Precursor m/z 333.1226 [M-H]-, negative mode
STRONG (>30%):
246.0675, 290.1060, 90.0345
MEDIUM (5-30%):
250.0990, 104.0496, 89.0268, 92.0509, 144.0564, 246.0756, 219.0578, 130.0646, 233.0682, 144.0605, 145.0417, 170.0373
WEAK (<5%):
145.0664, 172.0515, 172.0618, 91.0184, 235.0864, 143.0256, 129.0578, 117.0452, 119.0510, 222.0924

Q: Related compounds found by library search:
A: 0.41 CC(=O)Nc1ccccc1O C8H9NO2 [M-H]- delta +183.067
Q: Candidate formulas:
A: C12H25ClF2N2O2S (+1.6 ppm), C16H14N8O (+2.5 ppm), C14H26Cl2F2O2 (+6.2 ppm); 62 CHNOPSFCl formulas within 10 ppm
Q: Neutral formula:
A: C16H14N8O
Q: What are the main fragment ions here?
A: 250.0990 C15H12N3O-; 246.0675 C15H8N3O-; 145.0417 C8H5N2O-; 144.0564 C8H6N3-; 104.0496 C7H6N-; 92.0509 C6H6N-; 90.0345 C6H4N-; 89.0268 C6H3N-
Q: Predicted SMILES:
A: Cn1nnc2cc(C(=O)Nc3ccc(Cc4nnn[nH]4)cc3)ccc21
Q: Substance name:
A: 1-methyl-N-{4-[(1H-1,2,3,4-tetrazol-5-yl)methyl]phenyl}-1H-1,2,3-benzotriazole-5-carboxamide
Q: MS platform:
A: Bruker timsTOF Pro 2
Q: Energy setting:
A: 40 eV
Q: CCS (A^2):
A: 171.5
